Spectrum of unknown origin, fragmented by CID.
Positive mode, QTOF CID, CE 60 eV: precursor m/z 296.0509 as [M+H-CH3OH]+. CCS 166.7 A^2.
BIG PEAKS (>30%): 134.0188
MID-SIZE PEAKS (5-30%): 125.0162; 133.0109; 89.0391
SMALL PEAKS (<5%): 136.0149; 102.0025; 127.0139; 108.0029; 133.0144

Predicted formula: C15H18ClNO3S. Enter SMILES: COC(=O)CCC(=O)N1CCSCC1c1ccc(Cl)cc1.
